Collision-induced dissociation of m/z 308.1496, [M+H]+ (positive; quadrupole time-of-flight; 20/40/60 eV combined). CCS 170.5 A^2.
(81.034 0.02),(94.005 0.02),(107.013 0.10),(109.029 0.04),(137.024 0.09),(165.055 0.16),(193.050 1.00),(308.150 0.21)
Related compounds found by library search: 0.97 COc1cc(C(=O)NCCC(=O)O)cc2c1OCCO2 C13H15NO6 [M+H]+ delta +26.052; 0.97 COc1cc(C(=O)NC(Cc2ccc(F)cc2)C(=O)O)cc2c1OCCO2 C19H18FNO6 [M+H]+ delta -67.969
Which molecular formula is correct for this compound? C16H21NO5
Degree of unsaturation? 7
Exam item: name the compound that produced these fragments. 4-(8-methoxy-2,3-dihydro-1,4-benzodioxine-6-carbonyl)-2,5-dimethylmorpholine
SMILES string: COc1cc(C(=O)N2CC(C)OCC2C)cc2c1OCCO2
